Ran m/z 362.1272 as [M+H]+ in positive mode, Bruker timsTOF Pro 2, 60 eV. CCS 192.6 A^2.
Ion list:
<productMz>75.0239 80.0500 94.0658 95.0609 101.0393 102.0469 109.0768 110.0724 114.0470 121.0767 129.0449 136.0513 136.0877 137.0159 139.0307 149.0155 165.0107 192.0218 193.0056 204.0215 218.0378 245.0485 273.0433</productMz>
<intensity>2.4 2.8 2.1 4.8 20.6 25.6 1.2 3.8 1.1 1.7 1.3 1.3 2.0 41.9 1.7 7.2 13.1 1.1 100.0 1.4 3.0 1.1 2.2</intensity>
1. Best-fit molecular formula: C18H20ClN3O3
2. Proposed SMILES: COCCn1nc(C)c(NC(=O)c2oc3c(Cl)cccc3c2C)c1C
